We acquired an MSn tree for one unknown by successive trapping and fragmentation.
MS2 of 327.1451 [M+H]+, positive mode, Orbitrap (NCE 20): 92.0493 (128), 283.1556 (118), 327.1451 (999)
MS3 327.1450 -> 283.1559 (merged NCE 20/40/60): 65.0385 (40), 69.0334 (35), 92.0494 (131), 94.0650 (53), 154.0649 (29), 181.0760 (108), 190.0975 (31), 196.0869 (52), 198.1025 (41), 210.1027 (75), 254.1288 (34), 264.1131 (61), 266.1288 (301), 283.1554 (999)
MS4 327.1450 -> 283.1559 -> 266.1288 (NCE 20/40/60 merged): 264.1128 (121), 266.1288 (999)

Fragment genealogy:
C17H19N4O3+ -(CO2)-> C16H19N4O+ -(H3N)-> C16H16N3O+
1. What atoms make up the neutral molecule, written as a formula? C17H18N4O3
2. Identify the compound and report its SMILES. O=C(NCc1ccnc(N2CCCC2=O)c1)OCc1cccnc1
